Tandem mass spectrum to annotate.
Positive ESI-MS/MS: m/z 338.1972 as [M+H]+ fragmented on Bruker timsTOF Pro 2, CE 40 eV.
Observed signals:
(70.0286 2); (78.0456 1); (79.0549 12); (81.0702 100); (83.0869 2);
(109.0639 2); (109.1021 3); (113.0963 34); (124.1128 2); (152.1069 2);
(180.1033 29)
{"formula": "C18H27NO5", "smiles": "COC1CCCC(OC(=O)C(C)N2C(=O)C3CCCCC3C2=O)C1"}
